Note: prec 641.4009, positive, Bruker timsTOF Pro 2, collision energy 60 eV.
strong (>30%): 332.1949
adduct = [2M+Na]+
formula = C16H27N3O3
fragments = 332.1949 C16H27N3NaO3+
